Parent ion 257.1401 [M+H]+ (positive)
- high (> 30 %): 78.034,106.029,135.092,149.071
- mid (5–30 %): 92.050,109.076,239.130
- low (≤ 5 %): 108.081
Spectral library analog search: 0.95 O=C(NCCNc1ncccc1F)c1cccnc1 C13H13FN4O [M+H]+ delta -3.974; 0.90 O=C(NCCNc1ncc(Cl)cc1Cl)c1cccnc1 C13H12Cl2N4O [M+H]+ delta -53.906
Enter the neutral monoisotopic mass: 256.1324
Candidate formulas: C14H16N4O (+1.6 ppm), C7H13FN10 (+7.6 ppm), C11H22F2O2S (+7.7 ppm); 14 CHNOPSFCl formulas within 10 ppm
Molecular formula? C14H16N4O
Key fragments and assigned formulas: 149.071 C8H9N2O+; 135.092 C8H11N2+; 106.029 C6H4NO+; 92.050 C6H6N+; 78.034 C5H4N+
Structural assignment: Cc1ccnc(NCCNC(=O)c2cccnc2)c1
MS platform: Bruker timsTOF Pro 2
CE: 40 eV
CCS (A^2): 160.8
